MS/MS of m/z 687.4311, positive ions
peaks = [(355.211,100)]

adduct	[2M+Na]+
formula	C18H28N4O2
fragments	355.211 C18H28N4NaO2+
instrument	Bruker timsTOF Pro 2
collision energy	40 eV
ccs	267.3
